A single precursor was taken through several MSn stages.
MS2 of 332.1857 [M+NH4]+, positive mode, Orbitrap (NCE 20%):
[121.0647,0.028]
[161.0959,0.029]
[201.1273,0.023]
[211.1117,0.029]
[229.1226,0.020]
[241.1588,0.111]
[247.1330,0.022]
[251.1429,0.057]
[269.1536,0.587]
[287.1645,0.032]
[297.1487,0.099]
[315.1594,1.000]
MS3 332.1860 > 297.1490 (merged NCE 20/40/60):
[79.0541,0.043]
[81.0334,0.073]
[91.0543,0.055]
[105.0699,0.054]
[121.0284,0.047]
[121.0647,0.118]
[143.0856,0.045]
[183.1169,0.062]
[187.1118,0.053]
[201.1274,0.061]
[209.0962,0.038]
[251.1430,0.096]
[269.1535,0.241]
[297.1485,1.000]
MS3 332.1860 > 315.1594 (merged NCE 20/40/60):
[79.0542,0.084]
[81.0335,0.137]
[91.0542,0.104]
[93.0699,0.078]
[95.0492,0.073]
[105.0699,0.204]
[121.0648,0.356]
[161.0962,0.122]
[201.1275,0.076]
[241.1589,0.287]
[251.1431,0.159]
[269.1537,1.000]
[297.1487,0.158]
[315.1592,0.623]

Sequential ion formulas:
C19H26NO4+ -(H5NO)-> C19H21O3+
C19H26NO4+ -(H3N)-> C19H23O4+
What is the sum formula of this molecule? C19H22O4
Can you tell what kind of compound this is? Lipids and lipid-like molecules > Prenol lipids > Diterpenoids
What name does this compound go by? cis-Dehydrocrotonin
Suggested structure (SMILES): CC1=CC(=O)CC2C1CCC(C)C21COC(c2ccoc2)C1=O
